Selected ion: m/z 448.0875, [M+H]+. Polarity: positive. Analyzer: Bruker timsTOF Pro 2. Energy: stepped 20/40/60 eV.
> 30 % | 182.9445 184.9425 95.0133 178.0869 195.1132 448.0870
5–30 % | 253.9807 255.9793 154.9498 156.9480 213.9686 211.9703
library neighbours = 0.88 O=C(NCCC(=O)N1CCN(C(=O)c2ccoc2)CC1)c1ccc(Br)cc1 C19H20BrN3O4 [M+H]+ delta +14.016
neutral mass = 447.0794
formula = C20H22BrN3O4
precursor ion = C20H23BrN3O4+
groups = amide; benzene ring; piperidine; furan; aryl bromide
smiles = O=C(CCNC(=O)c1ccc(Br)cc1)NC1CCN(C(=O)c2ccoc2)CC1
